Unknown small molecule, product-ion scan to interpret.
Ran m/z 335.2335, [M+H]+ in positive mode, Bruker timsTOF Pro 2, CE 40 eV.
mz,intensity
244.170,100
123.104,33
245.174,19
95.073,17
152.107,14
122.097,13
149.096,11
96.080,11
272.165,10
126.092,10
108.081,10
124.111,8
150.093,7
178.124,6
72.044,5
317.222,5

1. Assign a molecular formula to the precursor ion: C19H31N2O3+
2. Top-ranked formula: C19H30N2O3
3. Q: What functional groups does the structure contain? amide, alcohol, tertiary amine, benzene ring, piperidine
4. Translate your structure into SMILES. Cc1ccc(C)c(OCCN2CCCC(O)(CC(=O)N(C)C)C2)c1
